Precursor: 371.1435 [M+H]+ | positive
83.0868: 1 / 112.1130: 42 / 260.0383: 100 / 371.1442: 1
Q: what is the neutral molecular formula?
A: C20H22N2O3S
Q: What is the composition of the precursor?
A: C20H23N2O3S+
Q: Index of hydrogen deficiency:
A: 11
Q: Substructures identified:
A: amide; furan; thiophene
Q: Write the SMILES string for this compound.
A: CC1=CC(C)CN(C(=O)c2c(NC(=O)c3ccco3)sc3c2CCC3)C1
Q: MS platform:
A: Bruker timsTOF Pro 2
Q: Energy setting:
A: 20 eV
Q: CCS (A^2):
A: 188.7
